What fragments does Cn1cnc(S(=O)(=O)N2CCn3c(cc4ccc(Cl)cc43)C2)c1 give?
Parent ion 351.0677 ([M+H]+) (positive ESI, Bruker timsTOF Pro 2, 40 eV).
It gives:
82.0536 7
83.0615 11
143.0737 18
164.0272 24
170.0848 7
171.0922 7
178.0428 100
205.0538 69
